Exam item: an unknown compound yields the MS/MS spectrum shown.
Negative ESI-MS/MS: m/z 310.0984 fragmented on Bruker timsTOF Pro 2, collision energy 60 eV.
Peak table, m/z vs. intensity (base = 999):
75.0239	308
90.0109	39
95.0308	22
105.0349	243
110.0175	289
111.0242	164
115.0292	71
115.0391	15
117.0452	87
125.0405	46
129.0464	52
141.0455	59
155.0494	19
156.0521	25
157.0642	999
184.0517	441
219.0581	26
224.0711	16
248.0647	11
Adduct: [M-H]-
Formula: C17H14FN3O2
Smiles: COc1ccc(C(=O)Nc2ccc(-c3ncc[nH]3)cc2)c(F)c1
Name: 2-fluoro-N-[4-(1H-imidazol-2-yl)phenyl]-4-methoxybenzamide
